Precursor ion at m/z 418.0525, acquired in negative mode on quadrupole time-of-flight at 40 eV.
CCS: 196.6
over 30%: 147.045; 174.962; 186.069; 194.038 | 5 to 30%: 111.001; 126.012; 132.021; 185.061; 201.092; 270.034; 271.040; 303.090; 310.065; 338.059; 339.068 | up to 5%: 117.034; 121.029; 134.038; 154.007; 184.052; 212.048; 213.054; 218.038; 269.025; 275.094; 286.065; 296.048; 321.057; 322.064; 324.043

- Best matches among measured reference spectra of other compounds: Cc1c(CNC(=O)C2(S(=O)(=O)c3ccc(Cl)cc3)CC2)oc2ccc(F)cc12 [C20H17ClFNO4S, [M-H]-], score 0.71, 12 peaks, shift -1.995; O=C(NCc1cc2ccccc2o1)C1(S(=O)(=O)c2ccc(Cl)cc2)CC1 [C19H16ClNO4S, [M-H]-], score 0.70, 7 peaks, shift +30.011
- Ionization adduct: [M-H]-
- Candidate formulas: C12H18N7O4PS2 (-0.4 ppm), C20H18ClNO5S (+0.8 ppm), C21H13N3O5S (+5.2 ppm), C11H20ClF5N3O2PS (-5.9 ppm); 256 CHNOPSFCl formulas within 10 ppm
- What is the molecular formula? C20H18ClNO5S
- What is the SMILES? COc1cccc2cc(CNC(=O)C3(S(=O)(=O)c4ccc(Cl)cc4)CC3)oc12
